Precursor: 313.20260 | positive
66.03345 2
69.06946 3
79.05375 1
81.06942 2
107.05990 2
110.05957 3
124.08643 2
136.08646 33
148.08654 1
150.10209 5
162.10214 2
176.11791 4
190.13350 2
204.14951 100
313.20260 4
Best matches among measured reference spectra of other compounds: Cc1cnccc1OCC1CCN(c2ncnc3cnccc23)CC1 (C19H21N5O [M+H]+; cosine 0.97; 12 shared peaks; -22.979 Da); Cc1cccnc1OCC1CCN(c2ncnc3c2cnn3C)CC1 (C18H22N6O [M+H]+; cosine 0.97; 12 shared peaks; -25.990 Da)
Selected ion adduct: [M+H]+
What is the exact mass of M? 312.1950
So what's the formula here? C18H24N4O
Can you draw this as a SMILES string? Cc1cc(OCC2CCN(c3ncnc(C)c3C)CC2)ccn1
MS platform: Orbitrap ID-X
CE: NCE 15/20/60 merged
